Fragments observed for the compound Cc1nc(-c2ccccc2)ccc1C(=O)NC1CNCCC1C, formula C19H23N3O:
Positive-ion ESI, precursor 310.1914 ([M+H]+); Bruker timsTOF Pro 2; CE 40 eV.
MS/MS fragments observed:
major [above 30% of base peak]	141.070,168.081,196.076
moderate [5-30%]	98.097,151.055,153.058,167.074,213.103
minor [below 5%]	128.063,186.092,293.166
